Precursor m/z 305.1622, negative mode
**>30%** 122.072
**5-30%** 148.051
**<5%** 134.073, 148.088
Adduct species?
[M-H]-
Computed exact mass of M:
306.1692
Formulas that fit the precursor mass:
C15H22N4O3 (+0.9 ppm), C12H23FN4O4 (-2.8 ppm), C10H23ClN8O (+3.7 ppm), C13H27N2O4P (-4.5 ppm), C15H22F4N2 (-8.0 ppm); 16 CHNOPSFCl formulas within 10 ppm
Molecular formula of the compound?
C15H22N4O3
Compound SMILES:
CCn1nc(NC(=O)C2CCC(C(=O)O)NC2)cc1C1CC1
MS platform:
Bruker timsTOF Pro 2
Energy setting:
60 eV
Collision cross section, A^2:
178.6
